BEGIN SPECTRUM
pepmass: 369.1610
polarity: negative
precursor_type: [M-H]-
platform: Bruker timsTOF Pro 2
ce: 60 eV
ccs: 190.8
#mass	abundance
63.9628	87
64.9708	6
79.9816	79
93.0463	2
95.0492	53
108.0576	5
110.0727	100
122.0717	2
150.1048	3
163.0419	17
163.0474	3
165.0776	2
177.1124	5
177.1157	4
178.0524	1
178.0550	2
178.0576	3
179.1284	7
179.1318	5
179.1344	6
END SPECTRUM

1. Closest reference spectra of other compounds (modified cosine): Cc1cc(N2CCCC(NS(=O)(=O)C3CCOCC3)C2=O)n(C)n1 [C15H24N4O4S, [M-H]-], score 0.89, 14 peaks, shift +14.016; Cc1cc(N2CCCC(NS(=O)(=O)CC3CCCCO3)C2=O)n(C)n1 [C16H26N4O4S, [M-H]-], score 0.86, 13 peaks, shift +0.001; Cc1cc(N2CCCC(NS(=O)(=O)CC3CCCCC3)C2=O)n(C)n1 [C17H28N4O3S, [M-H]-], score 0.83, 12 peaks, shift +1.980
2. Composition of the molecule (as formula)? C16H26N4O4S
3. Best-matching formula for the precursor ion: C16H25N4O4S-
4. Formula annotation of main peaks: 110.0727 C5H8N3-, 79.9816 H2NO2S-, 63.9628 O2S-
5. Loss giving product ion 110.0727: C11H17NO4S
6. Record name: N-[1-(1,3-dimethyl-1H-pyrazol-5-yl)-2-oxopiperidin-3-yl]-2-(oxolan-2-yl)ethane-1-sulfonamide
7. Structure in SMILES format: Cc1cc(N2CCCC(NS(=O)(=O)CCC3CCCO3)C2=O)n(C)n1
